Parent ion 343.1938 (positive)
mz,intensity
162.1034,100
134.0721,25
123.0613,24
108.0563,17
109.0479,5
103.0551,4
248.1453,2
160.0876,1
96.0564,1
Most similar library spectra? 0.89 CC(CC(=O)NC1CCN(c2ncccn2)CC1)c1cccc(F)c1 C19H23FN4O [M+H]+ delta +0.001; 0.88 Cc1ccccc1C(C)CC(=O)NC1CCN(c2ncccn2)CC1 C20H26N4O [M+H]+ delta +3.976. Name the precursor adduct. [M+H]+. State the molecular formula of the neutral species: C19H23FN4O. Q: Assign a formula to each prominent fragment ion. 123.0613 C8H8F+. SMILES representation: CC(CC(=O)NC1CCCN(c2ncccn2)C1)c1cccc(F)c1. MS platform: Bruker timsTOF Pro 2. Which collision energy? 40 eV. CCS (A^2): 171.3.
